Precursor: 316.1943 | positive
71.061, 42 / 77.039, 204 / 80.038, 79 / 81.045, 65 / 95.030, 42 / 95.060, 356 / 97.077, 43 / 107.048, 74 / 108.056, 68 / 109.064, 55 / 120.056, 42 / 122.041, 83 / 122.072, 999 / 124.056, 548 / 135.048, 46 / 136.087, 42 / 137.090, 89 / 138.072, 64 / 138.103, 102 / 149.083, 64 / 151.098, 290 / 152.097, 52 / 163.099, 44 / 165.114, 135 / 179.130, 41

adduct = [M+H]+
neutral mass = 315.1859
formula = C17H22FN5
smiles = CN(C)c1nccc(N2CCCN(c3ccccc3F)CC2)n1
instrument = Bruker timsTOF Pro 2
collision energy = 60 eV
ccs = 171.2
